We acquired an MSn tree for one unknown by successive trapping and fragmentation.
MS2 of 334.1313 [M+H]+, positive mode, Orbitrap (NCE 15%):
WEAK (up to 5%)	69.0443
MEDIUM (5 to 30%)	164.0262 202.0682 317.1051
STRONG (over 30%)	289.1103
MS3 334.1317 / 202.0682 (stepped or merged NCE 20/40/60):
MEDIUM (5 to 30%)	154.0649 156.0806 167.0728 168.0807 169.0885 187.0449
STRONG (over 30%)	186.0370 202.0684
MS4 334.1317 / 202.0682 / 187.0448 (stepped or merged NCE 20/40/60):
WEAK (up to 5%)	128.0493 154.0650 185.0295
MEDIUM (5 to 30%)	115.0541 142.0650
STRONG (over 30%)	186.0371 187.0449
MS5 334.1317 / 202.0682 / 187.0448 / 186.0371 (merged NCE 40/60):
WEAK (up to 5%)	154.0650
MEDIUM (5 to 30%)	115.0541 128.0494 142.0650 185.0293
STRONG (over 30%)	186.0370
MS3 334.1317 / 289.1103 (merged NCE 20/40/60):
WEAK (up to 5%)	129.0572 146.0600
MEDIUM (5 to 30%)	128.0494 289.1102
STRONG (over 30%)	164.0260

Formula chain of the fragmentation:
C17H21ClN3O2+, minus CH3NO gives C16H18ClN2O+
FORMULA: C17H20ClN3O2
SMILES: NC(=O)C1(NC(=O)Cn2ccc3ccc(Cl)cc32)CCCCC1
